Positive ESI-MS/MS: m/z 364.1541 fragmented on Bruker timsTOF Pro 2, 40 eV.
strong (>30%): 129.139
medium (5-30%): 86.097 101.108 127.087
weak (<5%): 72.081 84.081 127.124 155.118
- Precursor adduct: [M+H]+
- Mass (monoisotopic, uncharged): 363.1462
- Neutral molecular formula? C17H22ClN5O2
- Major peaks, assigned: 129.139 C7H17N2+; 127.124 C7H15N2+; 127.087 C6H11N2O+; 101.108 C5H13N2+; 86.097 C5H12N+; 72.081 C4H10N+
- Which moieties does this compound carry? tertiary amine; urea; benzene ring; aryl chloride
- Deduced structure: CCN1CCCN(C(=O)NCc2nc(-c3cccc(Cl)c3)no2)CC1
- Compound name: N-{[3-(3-chlorophenyl)-1,2,4-oxadiazol-5-yl]methyl}-4-ethyl-1,4-diazepane-1-carboxamide
